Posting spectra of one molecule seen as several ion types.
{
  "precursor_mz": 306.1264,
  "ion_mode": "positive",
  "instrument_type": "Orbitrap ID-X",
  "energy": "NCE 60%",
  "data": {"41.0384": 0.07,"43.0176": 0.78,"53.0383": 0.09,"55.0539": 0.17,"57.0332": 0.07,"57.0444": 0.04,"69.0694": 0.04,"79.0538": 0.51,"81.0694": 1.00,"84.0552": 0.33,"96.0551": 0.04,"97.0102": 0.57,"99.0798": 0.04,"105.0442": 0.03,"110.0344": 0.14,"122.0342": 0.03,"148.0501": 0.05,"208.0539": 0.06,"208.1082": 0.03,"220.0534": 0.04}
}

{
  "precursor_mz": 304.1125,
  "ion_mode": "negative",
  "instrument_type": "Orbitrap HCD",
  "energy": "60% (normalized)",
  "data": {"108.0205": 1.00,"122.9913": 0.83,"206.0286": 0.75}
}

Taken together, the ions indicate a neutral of 305.1191 from 306.1264 as [M+H]+, 305.1198 from 304.1125 as [M-H]-.
Formula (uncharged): C15H19N3O2S. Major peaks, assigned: from the [M+H]+ precursor, 97.0102 C5H5S+; 84.0552 C3H6N3+; 81.0694 C6H9+; 79.0538 C6H7+; 43.0176 C2H3O+. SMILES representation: O=C(Cc1ccsc1)Nc1cnn(CC2CCCCO2)c1.
